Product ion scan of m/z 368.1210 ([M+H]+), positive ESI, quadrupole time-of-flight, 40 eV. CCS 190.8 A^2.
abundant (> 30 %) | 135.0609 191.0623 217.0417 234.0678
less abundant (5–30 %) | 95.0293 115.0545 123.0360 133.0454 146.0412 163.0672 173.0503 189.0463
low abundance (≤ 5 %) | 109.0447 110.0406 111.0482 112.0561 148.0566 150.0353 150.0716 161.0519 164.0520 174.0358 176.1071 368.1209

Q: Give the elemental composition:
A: C20H15F2N3O2
Q: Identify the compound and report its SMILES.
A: O=C(NC1CCc2cc(F)ccc21)c1ccc(=O)n(-c2ccc(F)cc2)n1
